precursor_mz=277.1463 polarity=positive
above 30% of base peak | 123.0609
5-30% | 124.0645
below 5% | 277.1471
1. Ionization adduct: [M+H]+
2. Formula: C14H17FN4O
3. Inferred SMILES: CCCc1nc(C(N)=O)nn1Cc1ccc(F)cc1C
4. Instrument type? Bruker timsTOF Pro 2
5. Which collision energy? 20 eV
6. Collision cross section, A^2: 164.2
